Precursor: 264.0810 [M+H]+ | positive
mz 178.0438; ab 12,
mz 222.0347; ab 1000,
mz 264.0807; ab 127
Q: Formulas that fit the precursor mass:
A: C7H16F3N3S2 (-0.2 ppm), C20H9N (+0.9 ppm), C12H13N3O2S (+3.3 ppm), C6H16Cl2FN5O (+8.1 ppm), C9H17N3O2S2 (-9.5 ppm); 31 CHNOPSFCl formulas within 10 ppm
Q: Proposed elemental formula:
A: C12H13N3O2S
Q: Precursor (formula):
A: C12H14N3O2S+
Q: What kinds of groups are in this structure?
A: carboxylic acid, pyrazole, thiazole
Q: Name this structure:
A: 2-{2-[1-(propan-2-yl)-1H-pyrazol-5-yl]ethenyl}-1,3-thiazole-5-carboxylic acid
Q: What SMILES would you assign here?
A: CC(C)n1nccc1C=Cc1ncc(C(=O)O)s1
Q: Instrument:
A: Bruker timsTOF Pro 2
Q: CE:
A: 20 eV
Q: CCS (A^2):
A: 165.3
